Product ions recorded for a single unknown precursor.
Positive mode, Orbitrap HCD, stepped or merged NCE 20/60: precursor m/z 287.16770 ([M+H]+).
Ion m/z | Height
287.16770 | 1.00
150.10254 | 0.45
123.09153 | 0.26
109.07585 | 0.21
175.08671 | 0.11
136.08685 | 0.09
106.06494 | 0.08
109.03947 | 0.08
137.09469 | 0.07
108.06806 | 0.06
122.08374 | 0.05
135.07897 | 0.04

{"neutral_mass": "286.1605", "precursor_ion": "C13H21F2N4O+", "fragments": "150.10254 C8H12N3+; 137.09469 C7H11N3+; 136.08685 C7H10N3+; 109.07585 C6H9N2+; 108.06806 C6H8N2+", "formula": "C13H20F2N4O", "rdbe": "5", "groups": "alcohol, tertiary amine, aniline nitrogen, piperazine, pyrimidine", "smiles": "CCc1cc(N2CCN(CC(F)(F)CO)CC2)ncn1"}
